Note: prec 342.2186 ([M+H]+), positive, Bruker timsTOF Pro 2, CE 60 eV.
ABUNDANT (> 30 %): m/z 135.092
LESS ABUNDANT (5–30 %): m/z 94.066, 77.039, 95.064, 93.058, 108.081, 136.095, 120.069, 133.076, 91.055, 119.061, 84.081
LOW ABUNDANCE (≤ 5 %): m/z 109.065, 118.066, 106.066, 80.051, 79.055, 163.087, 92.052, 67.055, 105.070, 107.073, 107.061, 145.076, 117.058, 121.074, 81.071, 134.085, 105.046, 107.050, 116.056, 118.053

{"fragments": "135.092 C8H11N2+; 108.081 C7H10N+; 94.066 C6H8N+; 93.058 C6H7N+; 77.039 C6H5+", "formula": "C20H27N3O2", "rdbe": "9", "smiles": "CCc1ccc(C2CCCCN2C(=O)C2CCc3cnn(C)c3C2)o1"}
